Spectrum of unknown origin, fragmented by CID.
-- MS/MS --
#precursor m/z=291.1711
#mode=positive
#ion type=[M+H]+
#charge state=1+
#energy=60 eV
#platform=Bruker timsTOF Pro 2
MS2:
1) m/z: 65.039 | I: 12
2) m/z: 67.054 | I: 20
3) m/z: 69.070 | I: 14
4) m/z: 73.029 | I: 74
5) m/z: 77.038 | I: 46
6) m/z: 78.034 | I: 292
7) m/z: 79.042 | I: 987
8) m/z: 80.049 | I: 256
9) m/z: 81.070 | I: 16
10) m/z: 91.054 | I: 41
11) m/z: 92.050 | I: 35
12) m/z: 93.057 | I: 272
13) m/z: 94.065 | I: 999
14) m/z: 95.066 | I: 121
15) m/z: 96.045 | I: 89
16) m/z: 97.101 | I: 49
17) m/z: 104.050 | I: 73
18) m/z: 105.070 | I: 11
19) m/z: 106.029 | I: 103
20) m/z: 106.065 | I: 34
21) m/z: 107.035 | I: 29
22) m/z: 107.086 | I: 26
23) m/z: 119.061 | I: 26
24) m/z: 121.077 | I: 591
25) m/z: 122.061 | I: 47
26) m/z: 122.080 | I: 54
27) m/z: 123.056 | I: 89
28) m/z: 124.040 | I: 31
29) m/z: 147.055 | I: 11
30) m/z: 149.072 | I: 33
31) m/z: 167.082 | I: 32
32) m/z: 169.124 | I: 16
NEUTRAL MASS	290.1630
PRECURSOR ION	C16H23N2O3+
FORMULA	C16H22N2O3
GROUPS	ester, amide, pyridine
SMILES	CC1CCCC(C(=O)OCCNC(=O)c2ccncc2)C1
